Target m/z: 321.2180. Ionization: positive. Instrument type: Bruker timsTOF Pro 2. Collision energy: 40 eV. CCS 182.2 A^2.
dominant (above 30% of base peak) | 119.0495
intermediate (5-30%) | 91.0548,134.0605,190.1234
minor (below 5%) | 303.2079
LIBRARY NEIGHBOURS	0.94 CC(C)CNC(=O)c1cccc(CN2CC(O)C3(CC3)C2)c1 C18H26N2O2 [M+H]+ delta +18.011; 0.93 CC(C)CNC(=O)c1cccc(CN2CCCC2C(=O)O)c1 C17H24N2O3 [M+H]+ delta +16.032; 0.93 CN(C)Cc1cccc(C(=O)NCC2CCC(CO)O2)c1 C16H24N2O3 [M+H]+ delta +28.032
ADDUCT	[M+H]+
FORMULA	C18H28N2O3
FRAGMENTS	190.1234 C12H16NO+, 134.0605 C8H8NO+, 119.0495 C8H7O+, 91.0548 C7H7+
DIAGNOSTIC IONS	91.0548 = benzyl/tropylium
RDBE	6
GROUPS	amide; alcohol; methoxy; tertiary amine; benzene ring; pyrrolidine
SMILES	COC1CC(CO)N(Cc2cccc(C(=O)NCC(C)C)c2)C1
